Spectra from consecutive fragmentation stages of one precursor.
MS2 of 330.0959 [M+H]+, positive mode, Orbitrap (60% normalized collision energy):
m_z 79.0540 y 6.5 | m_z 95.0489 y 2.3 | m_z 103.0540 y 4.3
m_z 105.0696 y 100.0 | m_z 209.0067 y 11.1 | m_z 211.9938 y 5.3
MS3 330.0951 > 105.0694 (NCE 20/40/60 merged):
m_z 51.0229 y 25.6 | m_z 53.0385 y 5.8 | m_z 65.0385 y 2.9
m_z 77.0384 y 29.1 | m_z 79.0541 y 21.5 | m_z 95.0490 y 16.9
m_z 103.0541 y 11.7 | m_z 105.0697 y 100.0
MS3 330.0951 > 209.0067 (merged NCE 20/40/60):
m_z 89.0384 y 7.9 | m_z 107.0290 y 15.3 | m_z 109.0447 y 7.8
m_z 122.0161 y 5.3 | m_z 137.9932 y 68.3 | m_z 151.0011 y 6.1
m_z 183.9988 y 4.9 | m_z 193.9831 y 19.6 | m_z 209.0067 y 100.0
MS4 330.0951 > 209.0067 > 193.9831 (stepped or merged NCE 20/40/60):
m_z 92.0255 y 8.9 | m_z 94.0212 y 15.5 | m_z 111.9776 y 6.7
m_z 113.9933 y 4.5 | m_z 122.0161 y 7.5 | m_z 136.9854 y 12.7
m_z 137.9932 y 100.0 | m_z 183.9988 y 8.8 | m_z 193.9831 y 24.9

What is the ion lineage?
C18H17FNO2S+ -(C10H8FNO2S)-> C8H9+
C18H17FNO2S+ -(C8H11N)-> C10H6FO2S+ -(CH3)-> C9H3FO2S+
1. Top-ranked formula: C18H16FNO2S
2. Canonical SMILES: COc1c(C(=O)NCc2ccccc2C)sc2cccc(F)c12
